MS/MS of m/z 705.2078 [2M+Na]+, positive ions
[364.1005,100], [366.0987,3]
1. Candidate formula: C16H18ClF2N3O
2. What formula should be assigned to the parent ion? C32H36Cl2F4N6NaO2+
3. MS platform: Bruker timsTOF Pro 2
4. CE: stepped 20/40/60 eV
5. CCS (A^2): 262.3
